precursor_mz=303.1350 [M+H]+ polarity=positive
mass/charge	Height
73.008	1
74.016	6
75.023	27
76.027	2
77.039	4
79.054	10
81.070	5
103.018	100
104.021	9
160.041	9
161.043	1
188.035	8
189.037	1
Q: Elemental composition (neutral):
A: C16H18N2O4
Q: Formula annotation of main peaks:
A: 188.035 C10H6NO3+, 160.041 C9H6NO2+, 103.018 C7H3O+, 79.054 C6H7+, 75.023 C6H3+
Q: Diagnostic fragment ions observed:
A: 77.039 = phenyl
Q: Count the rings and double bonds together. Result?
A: 9
Q: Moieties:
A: amide, imide, benzene ring
Q: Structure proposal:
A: c12ccc(C(=O)NCCC3CCCO3)cc1C(=O)N(C)C2=O
Q: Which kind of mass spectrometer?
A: Bruker timsTOF Pro 2
Q: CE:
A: 60 eV
Q: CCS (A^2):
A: 174.4
